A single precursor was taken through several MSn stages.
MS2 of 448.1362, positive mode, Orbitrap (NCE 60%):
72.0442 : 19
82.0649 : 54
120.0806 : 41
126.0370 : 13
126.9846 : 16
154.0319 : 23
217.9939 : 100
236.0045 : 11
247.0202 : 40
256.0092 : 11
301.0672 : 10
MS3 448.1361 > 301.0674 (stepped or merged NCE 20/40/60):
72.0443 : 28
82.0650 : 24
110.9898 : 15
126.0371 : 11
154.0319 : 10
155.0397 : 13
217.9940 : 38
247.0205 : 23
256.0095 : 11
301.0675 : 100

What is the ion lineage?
C21H26N3O4S2+ -(C9H9NO)-> C12H17N2O3S2+
- Adduct: [M+H]+
- MolecularFormula: C21H25N3O4S2
- Structure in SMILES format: CN(C)C(=O)c1csc(S(=O)(=O)N2CCC(C(=O)N3CCc4ccccc43)CC2)c1
- What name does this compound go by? 5-{[4-(2,3-DIHYDRO-1H-INDOLE-1-CARBONYL)PIPERIDIN-1-YL]SULFONYL}-N,N-DIMETHYLTHIOPHENE-3-CARBOXAMIDE
